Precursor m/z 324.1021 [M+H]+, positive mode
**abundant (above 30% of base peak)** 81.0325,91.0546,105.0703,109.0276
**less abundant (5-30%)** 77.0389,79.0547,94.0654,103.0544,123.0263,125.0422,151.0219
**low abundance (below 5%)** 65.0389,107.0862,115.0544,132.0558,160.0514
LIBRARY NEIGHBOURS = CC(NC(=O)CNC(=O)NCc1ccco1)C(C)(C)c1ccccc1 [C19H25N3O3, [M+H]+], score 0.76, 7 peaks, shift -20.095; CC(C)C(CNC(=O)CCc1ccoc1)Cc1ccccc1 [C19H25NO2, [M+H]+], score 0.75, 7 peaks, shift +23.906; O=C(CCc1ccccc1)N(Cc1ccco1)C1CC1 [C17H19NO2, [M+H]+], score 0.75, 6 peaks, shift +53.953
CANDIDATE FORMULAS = C9H12F3N7O3 (-1.7 ppm), C17H16F3NS (-2.3 ppm), C14H17N3O4S (+2.6 ppm), C12H19F2N3OS2 (+3.3 ppm), C14H20ClF2NOS (+8.1 ppm); 64 CHNOPSFCl formulas within 10 ppm
FORMULA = C14H17N3O4S
FRAGMENTS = 125.0422 C7H9S+; 105.0703 C8H9+; 103.0544 C8H7+; 91.0546 C7H7+; 77.0389 C6H5+
SMILES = CCOC(=O)c1cc(NS(=O)(=O)c2cc(C)ccc2C)[nH]n1
INSTRUMENT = Bruker timsTOF Pro 2
COLLISION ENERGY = 60 eV
CCS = 178.3
